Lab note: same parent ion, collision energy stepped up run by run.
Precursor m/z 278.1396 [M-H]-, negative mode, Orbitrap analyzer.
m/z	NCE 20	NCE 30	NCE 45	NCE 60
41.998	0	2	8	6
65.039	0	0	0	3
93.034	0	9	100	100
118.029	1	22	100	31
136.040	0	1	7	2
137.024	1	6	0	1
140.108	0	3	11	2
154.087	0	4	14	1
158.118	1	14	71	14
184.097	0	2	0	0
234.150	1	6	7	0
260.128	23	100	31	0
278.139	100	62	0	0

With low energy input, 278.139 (C15H20NO4-) is the prominent product ion; with high energy input, 93.034 (C6H5O-) is.
Formula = C15H21NO4
Class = Benzenoids > Benzene and substituted derivatives > Benzoic acids and derivatives
Smiles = O=C(O)CCCCCCCNC(=O)c1ccccc1O
Name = Salcaprozic acid
